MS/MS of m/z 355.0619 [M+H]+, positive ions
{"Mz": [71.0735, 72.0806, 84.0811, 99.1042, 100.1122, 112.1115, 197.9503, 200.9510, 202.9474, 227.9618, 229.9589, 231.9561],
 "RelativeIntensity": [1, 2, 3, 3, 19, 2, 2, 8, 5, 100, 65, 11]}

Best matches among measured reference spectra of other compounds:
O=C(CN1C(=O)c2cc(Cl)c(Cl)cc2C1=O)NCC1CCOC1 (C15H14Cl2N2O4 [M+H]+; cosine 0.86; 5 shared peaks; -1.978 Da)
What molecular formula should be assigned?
C16H16Cl2N2O3
Moieties:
amide, imide, benzene ring, aryl chloride
Which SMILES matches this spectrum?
C=C(C)CN(CC)C(=O)CN1C(=O)c2cc(Cl)c(Cl)cc2C1=O
Instrument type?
Bruker timsTOF Pro 2
Energy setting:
40 eV
CCS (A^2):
178.3
